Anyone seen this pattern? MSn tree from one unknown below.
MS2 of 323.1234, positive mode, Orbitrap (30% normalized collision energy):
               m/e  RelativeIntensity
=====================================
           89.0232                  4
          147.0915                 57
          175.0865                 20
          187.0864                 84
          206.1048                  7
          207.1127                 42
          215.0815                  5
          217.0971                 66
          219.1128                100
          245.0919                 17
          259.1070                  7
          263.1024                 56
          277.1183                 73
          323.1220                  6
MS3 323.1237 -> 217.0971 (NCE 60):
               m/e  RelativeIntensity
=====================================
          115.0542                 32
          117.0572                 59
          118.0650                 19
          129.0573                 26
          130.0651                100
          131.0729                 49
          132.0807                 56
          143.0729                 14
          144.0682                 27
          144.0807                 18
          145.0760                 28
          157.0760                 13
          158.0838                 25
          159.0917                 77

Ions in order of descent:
C15H19N2O6+ -(C3H6O4)-> C12H13N2O2+
Precursor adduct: [M+H]+
Best-fit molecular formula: C15H18N2O6
SMILES: COC(=O)N1CCCc2cc(NC(=O)COCC(=O)O)ccc21
